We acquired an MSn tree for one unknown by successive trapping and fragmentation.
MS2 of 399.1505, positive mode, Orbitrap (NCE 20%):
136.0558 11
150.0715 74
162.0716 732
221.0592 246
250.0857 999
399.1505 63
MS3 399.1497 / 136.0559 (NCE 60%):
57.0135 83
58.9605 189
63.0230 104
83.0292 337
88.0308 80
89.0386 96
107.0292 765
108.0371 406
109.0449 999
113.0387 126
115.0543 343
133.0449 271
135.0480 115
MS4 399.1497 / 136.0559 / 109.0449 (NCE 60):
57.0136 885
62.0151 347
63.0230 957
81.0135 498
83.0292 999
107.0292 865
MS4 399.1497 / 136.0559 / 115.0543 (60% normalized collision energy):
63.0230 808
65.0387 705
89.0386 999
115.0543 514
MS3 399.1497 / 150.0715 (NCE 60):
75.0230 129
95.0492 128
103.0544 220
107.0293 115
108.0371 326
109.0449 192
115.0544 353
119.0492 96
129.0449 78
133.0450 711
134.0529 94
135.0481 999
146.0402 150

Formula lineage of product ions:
C20H20F5N2O+, minus C12H13F4NO gives C8H7FN+, minus CHN gives C7H6F+
C20H20F5N2O+, minus C11H11F4NO gives C9H9FN+
Question: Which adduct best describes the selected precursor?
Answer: [M+H]+
Question: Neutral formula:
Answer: C20H19F5N2O
Question: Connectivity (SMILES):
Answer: Fc1ccc2c(CCNCc3cccc(OCC(F)(F)C(F)F)c3)c[nH]c2c1
Question: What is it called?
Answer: Idalopirdine
